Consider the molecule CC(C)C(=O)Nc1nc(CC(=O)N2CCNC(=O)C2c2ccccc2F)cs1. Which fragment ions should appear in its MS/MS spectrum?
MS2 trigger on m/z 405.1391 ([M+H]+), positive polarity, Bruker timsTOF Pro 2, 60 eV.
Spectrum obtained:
DOMINANT at m/z 113.0173 124.0562 141.0123.
INTERMEDIATE at m/z 109.0449 140.0281 150.0721 167.0989 184.0546.
